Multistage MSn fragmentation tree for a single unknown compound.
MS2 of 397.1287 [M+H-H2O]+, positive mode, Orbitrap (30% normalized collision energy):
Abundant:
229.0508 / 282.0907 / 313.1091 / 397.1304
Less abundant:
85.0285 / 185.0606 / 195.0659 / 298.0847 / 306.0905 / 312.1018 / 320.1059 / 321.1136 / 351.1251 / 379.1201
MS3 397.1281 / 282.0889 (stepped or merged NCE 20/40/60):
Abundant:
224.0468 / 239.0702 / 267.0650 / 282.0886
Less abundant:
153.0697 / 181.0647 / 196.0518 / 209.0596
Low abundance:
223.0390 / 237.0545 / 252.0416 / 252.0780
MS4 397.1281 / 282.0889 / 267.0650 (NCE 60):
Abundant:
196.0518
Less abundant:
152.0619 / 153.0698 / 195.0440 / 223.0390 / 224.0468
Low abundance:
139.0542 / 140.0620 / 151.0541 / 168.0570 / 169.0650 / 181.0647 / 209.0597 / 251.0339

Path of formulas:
C22H21O7+, minus C5H7O3 gives C17H14O4+, minus CH3 gives C16H11O4+
Which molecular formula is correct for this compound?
C22H22O8
Class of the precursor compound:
Lignan lactones / Podophyllotoxins
From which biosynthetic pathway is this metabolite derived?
Shikimates and Phenylpropanoids; Lignans
Give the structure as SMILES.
COc1cc(C2c3cc4c(cc3C(O)C3COC(=O)C23)OCO4)cc(OC)c1OC
Common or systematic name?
(-)-epipodophyllotoxin
